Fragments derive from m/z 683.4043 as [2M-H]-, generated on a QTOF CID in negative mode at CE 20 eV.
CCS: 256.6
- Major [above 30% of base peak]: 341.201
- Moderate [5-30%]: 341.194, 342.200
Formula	C19H26N4O2
